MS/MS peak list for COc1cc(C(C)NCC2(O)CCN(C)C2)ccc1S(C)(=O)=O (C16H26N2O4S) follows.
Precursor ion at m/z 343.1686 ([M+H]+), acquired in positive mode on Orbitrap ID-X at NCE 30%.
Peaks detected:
{"ions": [[343.1685, 0.22, "C16H27N2O4S+"], [213.0579, 0.88, "C10H13O3S+"], [151.0751, 0.42], [150.0670, 0.08], [131.1176, 0.86, "C6H15N2O+"], [114.0911, 0.07, "C6H12NO+"], [94.0647, 0.06, "C6H8N+"], [84.0804, 1.00, "C5H10N+"]]}
